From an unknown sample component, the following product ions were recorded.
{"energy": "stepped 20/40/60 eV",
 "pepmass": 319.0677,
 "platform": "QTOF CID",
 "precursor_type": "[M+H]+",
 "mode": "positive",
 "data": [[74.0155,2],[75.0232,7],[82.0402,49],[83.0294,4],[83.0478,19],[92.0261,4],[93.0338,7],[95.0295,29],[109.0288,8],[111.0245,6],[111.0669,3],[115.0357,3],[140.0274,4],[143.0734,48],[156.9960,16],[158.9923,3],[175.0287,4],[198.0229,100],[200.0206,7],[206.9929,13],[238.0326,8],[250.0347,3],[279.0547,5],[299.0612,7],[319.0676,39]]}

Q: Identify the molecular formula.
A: C11H12F2N4O3S
Q: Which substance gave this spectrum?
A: 2-(difluoromethoxy)-N-methyl-N-[(4H-1,2,4-triazol-3-yl)methyl]benzene-1-sulfonamide
Q: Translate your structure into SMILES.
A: CN(Cc1nnc[nH]1)S(=O)(=O)c1ccccc1OC(F)F
